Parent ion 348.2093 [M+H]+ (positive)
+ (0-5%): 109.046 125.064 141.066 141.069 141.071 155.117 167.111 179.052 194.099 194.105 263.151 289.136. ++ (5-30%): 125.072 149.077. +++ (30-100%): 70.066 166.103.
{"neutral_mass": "347.2009", "candidate_formulas": "C10H28F2N7O2P (+2.9 ppm), C19H26FN3O2 (+3.2 ppm), C22H25N3O (+6.5 ppm); 27 CHNOPSFCl formulas within 10 ppm", "formula": "C19H26FN3O2", "fragments": "194.099 C11H13FNO+; 166.103 C10H13FN+; 149.077 C10H10F+; 141.066 C6H9N2O2+; 70.066 C4H8N+", "smiles": "C1CCC(C(=O)N2CCC(c3ccc(F)cc3)C2)N1C(=O)NC(C)C", "instrument": "Bruker timsTOF Pro 2", "collision_energy": "40 eV", "ccs": "189.1"}
